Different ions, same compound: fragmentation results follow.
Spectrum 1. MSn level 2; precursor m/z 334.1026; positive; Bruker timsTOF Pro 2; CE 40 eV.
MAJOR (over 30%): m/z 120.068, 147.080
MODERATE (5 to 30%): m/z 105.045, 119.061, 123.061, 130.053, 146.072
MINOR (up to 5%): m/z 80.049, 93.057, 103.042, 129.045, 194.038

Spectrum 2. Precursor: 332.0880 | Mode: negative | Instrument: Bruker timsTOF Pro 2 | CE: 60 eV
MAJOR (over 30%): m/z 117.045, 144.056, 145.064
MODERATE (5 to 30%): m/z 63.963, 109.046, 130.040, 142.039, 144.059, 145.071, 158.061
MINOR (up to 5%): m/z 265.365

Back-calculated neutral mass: 333.0953 from 334.1026 as [M+H]+; 333.0953 from 332.0880 as [M-H]-.
Which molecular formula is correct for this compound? C16H16FN3O2S. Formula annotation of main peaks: from the [M-H]- precursor, 144.056 C8H6N3-; 130.040 C7H4N3-; 117.045 C7H5N2-; 109.046 C7H6F-; 63.963 O2S-. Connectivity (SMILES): Cc1ccc(CS(=O)(=O)Nc2cc3cn[nH]c3cc2C)cc1F.
